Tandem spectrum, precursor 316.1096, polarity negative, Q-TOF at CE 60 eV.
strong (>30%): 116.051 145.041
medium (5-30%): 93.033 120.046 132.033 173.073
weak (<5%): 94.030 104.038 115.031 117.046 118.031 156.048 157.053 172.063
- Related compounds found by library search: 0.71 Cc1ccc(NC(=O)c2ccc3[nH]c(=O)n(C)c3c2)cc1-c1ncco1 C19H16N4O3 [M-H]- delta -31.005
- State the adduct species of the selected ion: [M-H]-
- Neutral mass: 317.1164
- Neutral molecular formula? C19H15N3O2
- Putative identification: N-(2-cyclopropyl-1,3-benzoxazol-5-yl)-1H-indole-3-carboxamide
- Please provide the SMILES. O=C(Nc1ccc2oc(C3CC3)nc2c1)c1c[nH]c2ccccc12
